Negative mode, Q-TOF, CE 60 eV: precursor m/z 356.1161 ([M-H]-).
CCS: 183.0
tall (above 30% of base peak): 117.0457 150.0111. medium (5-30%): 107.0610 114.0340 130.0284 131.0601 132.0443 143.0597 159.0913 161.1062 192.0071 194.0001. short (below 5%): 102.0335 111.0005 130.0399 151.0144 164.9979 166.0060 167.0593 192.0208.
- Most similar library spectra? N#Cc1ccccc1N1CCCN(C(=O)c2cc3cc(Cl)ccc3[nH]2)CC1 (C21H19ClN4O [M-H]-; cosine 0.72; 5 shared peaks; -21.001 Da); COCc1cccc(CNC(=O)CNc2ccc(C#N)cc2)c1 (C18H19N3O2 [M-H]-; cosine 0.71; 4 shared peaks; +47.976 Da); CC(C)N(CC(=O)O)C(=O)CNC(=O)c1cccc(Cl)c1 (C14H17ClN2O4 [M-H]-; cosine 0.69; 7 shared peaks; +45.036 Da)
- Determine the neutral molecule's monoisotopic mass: 357.1244
- Formula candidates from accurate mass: C11H21ClF5N3O2 (-2.4 ppm), C12H25ClFN5S2 (+2.8 ppm), C19H20ClN3O2 (-2.9 ppm), C10H22ClFN7O2P (-3.2 ppm), C12H25ClN3O5P (+3.8 ppm); 72 CHNOPSFCl formulas within 10 ppm
- Predicted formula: C19H20ClN3O2
- Product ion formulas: 161.1062 C10H13N2-, 150.0111 C8H5ClN-, 117.0457 C7H5N2-
- Unsaturation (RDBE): 11
- SMILES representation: O=C(CNC(=O)c1cccc(Cl)c1)Nc1ccccc1N1CCCC1
